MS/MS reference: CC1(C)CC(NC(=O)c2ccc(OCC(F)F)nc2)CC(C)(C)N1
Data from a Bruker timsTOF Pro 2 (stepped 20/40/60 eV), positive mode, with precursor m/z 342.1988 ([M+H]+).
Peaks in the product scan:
| peak_mz | RA (%) |
| ---: | ---: |
| 81.0713 | 7 |
| 118.0473 | 3 |
| 122.0247 | 6 |
| 123.1180 | 18 |
| 158.0423 | 7 |
| 186.0372 | 98 |
| 203.0636 | 4 |
| 269.1100 | 33 |
| 325.1731 | 11 |
| 342.1999 | 100 |
